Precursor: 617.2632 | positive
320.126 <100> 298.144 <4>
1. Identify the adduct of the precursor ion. [2M+Na]+
2. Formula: C18H19NO3
3. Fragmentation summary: 320.126 C18H19NNaO3+
4. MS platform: Bruker timsTOF Pro 2
5. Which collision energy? 20/40/60 eV combined
6. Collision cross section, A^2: 282.7
